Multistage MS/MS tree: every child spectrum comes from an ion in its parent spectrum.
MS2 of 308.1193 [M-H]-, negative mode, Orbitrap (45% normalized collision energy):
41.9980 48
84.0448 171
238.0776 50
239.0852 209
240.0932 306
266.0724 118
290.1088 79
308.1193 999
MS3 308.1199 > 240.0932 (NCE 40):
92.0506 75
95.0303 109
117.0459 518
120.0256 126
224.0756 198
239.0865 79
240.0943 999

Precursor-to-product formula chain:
C18H15FN3O- -(C4H4O)-> C14H11FN3-
formula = C18H16FN3O
smiles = Cc1ccn2c(NC(=O)C3CC3)c(-c3ccc(F)cc3)nc2c1
name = N-[2-(4-fluorophenyl)-7-methylimidazo[1,2-a]pyridin-3-yl]cyclopropanecarboxamide
